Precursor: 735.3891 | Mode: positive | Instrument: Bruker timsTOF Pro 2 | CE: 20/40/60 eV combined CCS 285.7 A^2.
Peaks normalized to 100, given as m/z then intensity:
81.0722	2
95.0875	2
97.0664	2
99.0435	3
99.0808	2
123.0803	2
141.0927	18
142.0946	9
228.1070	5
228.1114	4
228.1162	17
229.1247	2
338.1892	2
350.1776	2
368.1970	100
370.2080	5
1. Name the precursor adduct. [2M+H]+
2. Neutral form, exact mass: 367.1896
3. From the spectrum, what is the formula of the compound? C21H25N3O3
4. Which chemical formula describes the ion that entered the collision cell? C42H51N6O6+
5. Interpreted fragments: 368.1970 C21H26N3O3+, 228.1114 C13H14N3O+, 141.0927 C8H13O2+
6. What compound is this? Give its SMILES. O=C(CCC1CCCCO1)Nc1ccc(C(=O)NCc2ccncc2)cc1
